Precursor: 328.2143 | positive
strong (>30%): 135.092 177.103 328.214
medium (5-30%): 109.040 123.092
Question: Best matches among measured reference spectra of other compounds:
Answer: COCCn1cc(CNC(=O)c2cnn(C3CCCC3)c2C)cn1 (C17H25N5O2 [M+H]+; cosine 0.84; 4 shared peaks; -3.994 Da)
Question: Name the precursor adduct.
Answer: [M+H]+
Question: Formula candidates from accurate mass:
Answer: C18H25N5O (+3.4 ppm), C12H27F2N5O3 (-3.6 ppm), C10H29N7O3S (+5.4 ppm), C15H31F2NO2S (+8.2 ppm); 15 CHNOPSFCl formulas within 10 ppm
Question: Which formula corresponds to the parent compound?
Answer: C18H25N5O
Question: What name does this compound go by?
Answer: 1-cyclopentyl-N-{[3-(dimethylamino)pyridin-2-yl]methyl}-5-methyl-1H-pyrazole-4-carboxamide
Question: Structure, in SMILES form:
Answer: Cc1c(C(=O)NCc2ncccc2N(C)C)cnn1C1CCCC1
Question: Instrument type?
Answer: Bruker timsTOF Pro 2
Question: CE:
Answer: 20 eV
Question: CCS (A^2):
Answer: 188.2
